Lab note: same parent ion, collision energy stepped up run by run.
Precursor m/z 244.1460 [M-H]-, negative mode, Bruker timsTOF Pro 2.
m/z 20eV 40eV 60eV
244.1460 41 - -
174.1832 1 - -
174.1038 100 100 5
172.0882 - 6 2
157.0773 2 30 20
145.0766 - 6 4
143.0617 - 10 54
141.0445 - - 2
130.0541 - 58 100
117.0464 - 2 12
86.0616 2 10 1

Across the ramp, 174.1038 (C10H12N3-) is the base peak at the low end and 130.0541 (C8H6N2-) at the high end.
1. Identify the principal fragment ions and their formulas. 174.1038 C10H12N3-; 157.0773 C10H9N2-; 143.0617 C9H7N2-; 130.0541 C8H6N2-; 117.0464 C7H5N2-; 86.0616 C4H8NO-
2. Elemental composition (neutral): C14H19N3O
3. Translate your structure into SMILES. CCCC(=O)NCCCc1nc2ccccc2[nH]1
